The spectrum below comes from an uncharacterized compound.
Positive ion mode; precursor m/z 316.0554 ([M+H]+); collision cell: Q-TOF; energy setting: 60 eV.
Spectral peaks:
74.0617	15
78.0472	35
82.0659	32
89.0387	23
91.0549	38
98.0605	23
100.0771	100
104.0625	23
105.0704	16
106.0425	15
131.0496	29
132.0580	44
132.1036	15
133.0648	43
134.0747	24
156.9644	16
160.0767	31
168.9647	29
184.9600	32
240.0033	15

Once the [M+H]+ adduct is accounted for, M = 316.0554 - 1.0073 = 315.0481 Da.
The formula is C13H18BrNO3 (+3.5 ppm, RDBE 5).
How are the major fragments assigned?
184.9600 C7H6BrO+, loss of C6H13NO2
133.0648 C9H9O+, loss of C4H10BrNO2
132.0580 C9H8O+, loss of C4H11BrNO2
100.0771 C5H10NO+, loss of C8H9BrO2
91.0549 C7H7+, loss of C6H12BrNO3; benzyl/tropylium
82.0659 C5H8N+, loss of C8H11BrO3
78.0472 C6H6+, loss of C7H13BrNO3
Taken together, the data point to COCC(O)CN1CCOc2ccc(Br)cc2C1 (C13H18BrNO3).
